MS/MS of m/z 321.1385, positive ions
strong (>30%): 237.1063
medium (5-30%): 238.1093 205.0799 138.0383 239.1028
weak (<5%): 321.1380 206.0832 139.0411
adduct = [M+H]+
neutral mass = 320.1307
candidate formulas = C15H20N4O2S (+1.6 ppm), C11H20N4O7 (-6.2 ppm), C8H20F3N6O2P (-7.9 ppm), C12H22Cl2N6 (+9.1 ppm); 47 CHNOPSFCl formulas within 10 ppm
formula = C15H20N4O2S
fragments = 237.1063 C12H17N2OS+, 205.0799 C11H13N2S+, 138.0383 C7H8NS+
groups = methoxy; tertiary amine; pyrrolidine; thiazole
name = 5-[(2R,4R)-1-[(2-cyclopropyl-1,3-thiazol-4-yl)methyl]-4-methoxypyrrolidin-2-yl]-3-methyl-1,2,4-oxadiazole
smiles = COC1CC(c2nc(C)no2)N(Cc2csc(C3CC3)n2)C1
instrument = Bruker timsTOF Pro 2
collision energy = 20 eV
ccs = 172.5
